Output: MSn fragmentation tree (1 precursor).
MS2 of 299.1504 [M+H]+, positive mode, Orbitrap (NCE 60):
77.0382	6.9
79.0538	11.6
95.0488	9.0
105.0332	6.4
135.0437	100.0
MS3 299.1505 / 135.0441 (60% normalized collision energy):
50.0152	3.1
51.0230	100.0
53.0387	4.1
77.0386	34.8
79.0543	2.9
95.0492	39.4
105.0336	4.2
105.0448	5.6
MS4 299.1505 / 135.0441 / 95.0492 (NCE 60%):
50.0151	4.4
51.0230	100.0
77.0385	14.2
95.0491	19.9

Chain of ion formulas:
C16H19N4O2+, minus C8H12N4 gives C8H7O2+, minus C2O gives C6H7O+
1. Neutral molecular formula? C16H18N4O2
2. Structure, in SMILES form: c1cnc(N2CCN(Cc3ccc4c(c3)OCO4)CC2)nc1
3. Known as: piribedil
